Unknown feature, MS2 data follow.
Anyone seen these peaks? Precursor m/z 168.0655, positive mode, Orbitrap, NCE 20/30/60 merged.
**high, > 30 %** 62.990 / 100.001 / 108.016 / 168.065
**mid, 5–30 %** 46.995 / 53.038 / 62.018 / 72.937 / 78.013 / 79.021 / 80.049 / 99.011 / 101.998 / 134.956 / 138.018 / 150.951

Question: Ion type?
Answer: [M+H]+
Question: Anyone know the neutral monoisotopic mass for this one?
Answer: 167.0582
Question: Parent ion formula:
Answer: C8H10NO3+
Question: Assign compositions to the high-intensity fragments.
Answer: 138.018 C6H4NO3+; 80.049 C5H6N+
Question: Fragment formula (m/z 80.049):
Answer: C5H6N+
Question: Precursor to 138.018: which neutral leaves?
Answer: C2H6
Question: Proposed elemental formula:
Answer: C8H9NO3
Question: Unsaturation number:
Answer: 5
Question: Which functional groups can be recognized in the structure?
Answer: carboxylic acid
Question: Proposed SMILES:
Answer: O=C(O)Cc1cc(C2CC2)no1
